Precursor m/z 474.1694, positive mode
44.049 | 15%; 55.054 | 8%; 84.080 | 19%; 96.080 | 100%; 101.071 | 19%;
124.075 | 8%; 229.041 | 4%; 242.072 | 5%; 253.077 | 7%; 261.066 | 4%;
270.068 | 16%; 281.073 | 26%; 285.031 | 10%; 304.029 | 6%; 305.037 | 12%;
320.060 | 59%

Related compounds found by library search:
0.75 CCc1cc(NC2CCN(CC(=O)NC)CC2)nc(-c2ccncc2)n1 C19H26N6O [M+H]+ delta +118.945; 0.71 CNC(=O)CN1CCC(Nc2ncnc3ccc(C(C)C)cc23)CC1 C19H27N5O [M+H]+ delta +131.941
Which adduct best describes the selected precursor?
[M+H]+
Formulas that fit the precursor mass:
C23H25ClFN5O3 (-1.8 ppm), C24H28FN3O2S2 (+3.0 ppm), C19H20F5N7O2 (+4.8 ppm); 136 CHNOPSFCl formulas within 5 ppm
MolecularFormula:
C23H25ClFN5O3
What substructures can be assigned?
amide; methoxy; tertiary amine; aniline nitrogen; benzene ring; piperidine; pyrimidine
Q: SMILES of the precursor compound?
CNC(=O)CN1CCC(Oc2cc3c(Nc4cccc(Cl)c4F)ncnc3cc2OC)CC1
Which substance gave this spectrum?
Sapitinib
Instrument:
Orbitrap ID-X
Collision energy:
NCE 60
